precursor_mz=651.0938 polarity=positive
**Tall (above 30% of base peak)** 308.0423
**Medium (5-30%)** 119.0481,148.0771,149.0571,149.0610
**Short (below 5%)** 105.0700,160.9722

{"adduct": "[2M+H]+", "formula": "C14H15NO4S2", "fragments": "149.0610 C9H9O2+, 148.0771 C9H10NO+, 119.0481 C8H7O+", "rdbe": "8", "smiles": "Cc1ccsc1S(=O)(=O)NCCc1ccc(C(=O)O)cc1", "name": "4-[2-(3-methylthiophene-2-sulfonamido)ethyl]benzoic acid", "instrument": "Bruker timsTOF Pro 2", "collision_energy": "40 eV", "ccs": "232.4"}
